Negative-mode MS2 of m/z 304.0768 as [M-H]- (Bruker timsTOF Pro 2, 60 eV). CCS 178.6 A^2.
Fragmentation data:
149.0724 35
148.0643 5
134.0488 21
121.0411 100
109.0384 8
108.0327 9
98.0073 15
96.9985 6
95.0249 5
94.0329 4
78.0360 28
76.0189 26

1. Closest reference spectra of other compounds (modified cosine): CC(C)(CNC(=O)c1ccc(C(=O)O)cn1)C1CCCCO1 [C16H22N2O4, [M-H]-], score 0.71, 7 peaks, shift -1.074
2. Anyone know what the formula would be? C14H15N3O3S
3. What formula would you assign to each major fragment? 149.0724 C8H9N2O-; 148.0643 C8H8N2O-; 134.0488 C7H6N2O-; 121.0411 C6H5N2O-; 98.0073 C4H4NS-; 78.0360 C5H4N-; 76.0189 C5H2N-
4. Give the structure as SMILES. n1ccsc1CCN(CC)C(=O)c1ccc(C(=O)O)cn1
